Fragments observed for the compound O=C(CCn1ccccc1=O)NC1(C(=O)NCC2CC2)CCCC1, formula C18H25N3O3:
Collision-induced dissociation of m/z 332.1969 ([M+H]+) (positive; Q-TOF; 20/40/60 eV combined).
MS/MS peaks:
78.035: 5; 84.082: 91; 96.045: 58; 138.092: 95; 150.056: 21; 166.087: 100; 237.161: 13; 261.124: 9
